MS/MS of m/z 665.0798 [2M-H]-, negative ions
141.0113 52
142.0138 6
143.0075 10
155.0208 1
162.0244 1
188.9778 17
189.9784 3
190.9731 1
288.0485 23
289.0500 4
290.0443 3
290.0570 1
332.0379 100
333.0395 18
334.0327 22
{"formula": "C13H16ClNO5S", "smiles": "Cc1c(Cl)cc(S(=O)(=O)N2CCCC(O)C2)cc1C(=O)O", "instrument": "Bruker timsTOF Pro 2", "collision_energy": "40 eV", "ccs": "230.1"}
